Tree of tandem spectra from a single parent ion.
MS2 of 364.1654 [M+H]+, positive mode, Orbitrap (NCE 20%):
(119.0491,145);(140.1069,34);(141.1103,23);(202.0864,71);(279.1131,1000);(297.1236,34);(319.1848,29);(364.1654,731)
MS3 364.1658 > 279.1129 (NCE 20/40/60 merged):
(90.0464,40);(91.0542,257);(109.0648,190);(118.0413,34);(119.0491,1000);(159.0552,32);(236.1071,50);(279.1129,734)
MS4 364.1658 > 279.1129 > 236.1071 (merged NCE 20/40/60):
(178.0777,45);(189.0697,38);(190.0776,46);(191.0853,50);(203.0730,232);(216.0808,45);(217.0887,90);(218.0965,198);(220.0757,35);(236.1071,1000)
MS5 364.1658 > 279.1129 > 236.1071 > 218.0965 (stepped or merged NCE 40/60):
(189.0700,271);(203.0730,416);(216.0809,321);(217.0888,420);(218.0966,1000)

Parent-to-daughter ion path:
C21H22N3O3+ -(C4H7NO)-> C17H15N2O2+ -(CHNO)-> C16H14NO+ -(H2O)-> C16H12N+
Formula: C21H21N3O3
Smiles: O=C(Nc1ccc2c(c1)C(=O)NCC2)c1ccc(CN2CCCC2=O)cc1
